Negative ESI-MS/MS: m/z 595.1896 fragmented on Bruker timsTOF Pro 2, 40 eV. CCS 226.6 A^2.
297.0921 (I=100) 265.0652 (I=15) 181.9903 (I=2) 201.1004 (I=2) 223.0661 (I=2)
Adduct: [2M-H]-
Formula: C13H18N2O4S
Fragments: 265.0652 C12H13N2O3S-
Rdbe: 6
Smiles: CONC(=O)c1cccc(S(=O)(=O)NC2CCCC2)c1
